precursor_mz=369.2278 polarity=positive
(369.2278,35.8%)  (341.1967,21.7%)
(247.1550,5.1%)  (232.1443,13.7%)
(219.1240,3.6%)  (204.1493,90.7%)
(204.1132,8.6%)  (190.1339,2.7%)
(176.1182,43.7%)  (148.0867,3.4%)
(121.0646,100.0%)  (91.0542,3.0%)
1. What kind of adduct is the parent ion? [M+H]+
2. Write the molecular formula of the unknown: C21H28N4O2
3. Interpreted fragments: 341.1967 C19H25N4O2+; 232.1443 C13H18N3O+; 204.1493 C12H18N3+; 176.1182 C10H14N3+; 121.0646 C8H9O+
4. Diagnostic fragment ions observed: 91.0542 = benzyl/tropylium
5. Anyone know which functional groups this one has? amide; methoxy; benzene ring; pyrimidine
6. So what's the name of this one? 2-(DIETHYLAMINO)-N-[(3-METHOXYPHENYL)METHYL]-5,6,7,8-TETRAHYDROQUINAZOLINE-6-CARBOXAMIDE
7. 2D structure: CCN(CC)c1ncc2c(n1)CCC(C(=O)NCc1cccc(OC)c1)C2
8. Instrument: Orbitrap ID-X
9. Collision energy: 45% (normalized)
